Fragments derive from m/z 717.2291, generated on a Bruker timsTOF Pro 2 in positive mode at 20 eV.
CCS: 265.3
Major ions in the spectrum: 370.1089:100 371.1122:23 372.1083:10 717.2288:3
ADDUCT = [2M+Na]+
FORMULA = C18H21NO4S
